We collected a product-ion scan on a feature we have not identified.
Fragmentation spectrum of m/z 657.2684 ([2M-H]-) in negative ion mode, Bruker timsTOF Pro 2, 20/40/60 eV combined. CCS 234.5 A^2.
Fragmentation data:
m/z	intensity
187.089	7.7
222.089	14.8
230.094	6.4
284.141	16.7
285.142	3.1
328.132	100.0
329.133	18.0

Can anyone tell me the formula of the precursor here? C34H37N6O8-
Interpret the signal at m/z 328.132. C17H18N3O4-
Formula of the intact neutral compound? C17H19N3O4
Assigned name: 1-{1-[(4-methoxyphenyl)methyl]-1H-pyrazole-4-carbonyl}pyrrolidine-3-carboxylic acid
Give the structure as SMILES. COc1ccc(Cn2cc(C(=O)N3CCC(C(=O)O)C3)cn2)cc1
